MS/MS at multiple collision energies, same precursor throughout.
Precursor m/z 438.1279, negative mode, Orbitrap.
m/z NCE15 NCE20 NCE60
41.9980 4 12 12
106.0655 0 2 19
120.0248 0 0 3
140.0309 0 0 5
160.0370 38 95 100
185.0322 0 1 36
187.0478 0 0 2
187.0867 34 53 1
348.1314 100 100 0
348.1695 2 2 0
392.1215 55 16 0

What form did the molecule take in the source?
[M+HCOO]-
Top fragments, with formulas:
392.1215 C19H17F3N3O3-; 348.1314 C18H17F3N3O-; 41.9980 CNO-
Predicted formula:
C19H18F3N3O3
Any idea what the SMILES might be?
Cc1ccc(N2CC(CNC(=O)Nc3ccccc3C(F)(F)F)OC2=O)cc1
